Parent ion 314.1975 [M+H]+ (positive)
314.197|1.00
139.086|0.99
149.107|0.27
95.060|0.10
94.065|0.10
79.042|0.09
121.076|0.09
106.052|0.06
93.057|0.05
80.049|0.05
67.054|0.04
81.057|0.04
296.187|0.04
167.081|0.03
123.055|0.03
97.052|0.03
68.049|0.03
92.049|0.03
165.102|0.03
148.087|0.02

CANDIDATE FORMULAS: C17H23N5O (-0.1 ppm), C17H31NS2 (+1.4 ppm), C12H23F4N5 (+4.0 ppm); 9 CHNOPSFCl formulas within 5 ppm
FORMULA: C17H23N5O
FRAGMENTS: 149.107 C9H13N2+, 121.076 C7H9N2+, 95.060 C5H7N2+, 94.065 C6H8N+, 79.042 C5H5N+
SMILES: CN(C)c1ccnc(C(=O)N2CCCCC2c2ccnn2C)c1
INSTRUMENT: Orbitrap ID-X, MSn scans merged into one pseudo-MS2
COLLISION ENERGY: stepped or merged NCE 20/40/45/60
